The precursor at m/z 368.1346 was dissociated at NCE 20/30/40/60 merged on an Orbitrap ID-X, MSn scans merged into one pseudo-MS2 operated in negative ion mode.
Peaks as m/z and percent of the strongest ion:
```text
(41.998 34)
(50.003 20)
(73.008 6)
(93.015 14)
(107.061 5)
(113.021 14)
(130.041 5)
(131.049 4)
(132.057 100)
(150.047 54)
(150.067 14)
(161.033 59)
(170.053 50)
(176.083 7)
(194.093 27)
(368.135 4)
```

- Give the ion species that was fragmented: [M-H]-
- Enter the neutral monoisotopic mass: 369.1413
- Which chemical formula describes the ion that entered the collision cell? C16H17F3N5O2-
- Identify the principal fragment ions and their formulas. 170.053 C7H6F2N3-; 161.033 C6H4F3N2-; 150.047 C7H5FN3-; 132.057 C7H6N3-; 41.998 CNO-
- Determine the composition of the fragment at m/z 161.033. C6H4F3N2-
- Loss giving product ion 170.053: C9H11FN2O2
- What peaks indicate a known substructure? 41.998 = cyanate
- Identify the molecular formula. C16H18F3N5O2
- Double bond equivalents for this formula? 9
- Which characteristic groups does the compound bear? amide; pyrazole; trifluoromethyl
- Best-matching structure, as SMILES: CC1Cc2c(C(=O)N3CCc4[nH]nc(C(F)(F)F)c4C3)n[nH]c2C(C)O1
